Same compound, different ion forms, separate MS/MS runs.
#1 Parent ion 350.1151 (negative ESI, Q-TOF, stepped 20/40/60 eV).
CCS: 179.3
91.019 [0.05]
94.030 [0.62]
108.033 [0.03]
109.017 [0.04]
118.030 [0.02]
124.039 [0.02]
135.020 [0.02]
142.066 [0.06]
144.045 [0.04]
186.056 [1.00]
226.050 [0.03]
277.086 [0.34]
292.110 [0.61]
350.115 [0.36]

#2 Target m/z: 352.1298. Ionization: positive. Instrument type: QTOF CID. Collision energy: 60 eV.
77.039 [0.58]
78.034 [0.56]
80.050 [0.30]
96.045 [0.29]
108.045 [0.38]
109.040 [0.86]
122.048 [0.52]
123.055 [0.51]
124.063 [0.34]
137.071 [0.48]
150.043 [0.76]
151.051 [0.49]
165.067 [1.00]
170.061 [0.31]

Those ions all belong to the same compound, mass 351.1224 from 350.1151 as [M-H]-, 351.1225 from 352.1298 as [M+H]+.
formula: C19H17N3O4
fragments: from the [M+H]+ precursor, 165.067 C8H9N2O2+, 150.043 C7H6N2O2+, 109.040 C5H5N2O+, 78.034 C5H4N+, 77.039 C6H5+
smiles: COc1ccc(NC(=O)COc2cccc(Oc3ccccn3)c2)cn1
name: N-(6-methoxypyridin-3-yl)-2-[3-(pyridin-2-yloxy)phenoxy]acetamide
